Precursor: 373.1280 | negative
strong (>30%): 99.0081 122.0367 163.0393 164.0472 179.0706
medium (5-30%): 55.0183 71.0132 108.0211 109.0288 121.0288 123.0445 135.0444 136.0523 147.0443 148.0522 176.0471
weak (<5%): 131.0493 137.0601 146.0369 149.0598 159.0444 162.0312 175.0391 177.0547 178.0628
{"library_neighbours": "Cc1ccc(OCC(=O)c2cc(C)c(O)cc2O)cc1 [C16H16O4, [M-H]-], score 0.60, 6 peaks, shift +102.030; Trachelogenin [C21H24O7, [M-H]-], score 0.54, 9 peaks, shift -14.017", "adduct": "[M-H]-", "neutral_mass": "374.1366", "formula": "C20H22O7", "rdbe": "10", "class": "Furanoid lignans / Tetrahydrofuran lignans", "np_class": "Shikimates and Phenylpropanoids; Lignans", "smiles": "COc1cc(CC2COC(=O)C2(O)Cc2ccc(O)c(OC)c2)ccc1O", "reported_from": "Wikstroemia indica, Trachelospermum axillare, Bupleurum salicifolium and 15 more", "instrument": "Orbitrap ID-X", "collision_energy": "NCE 60%"}
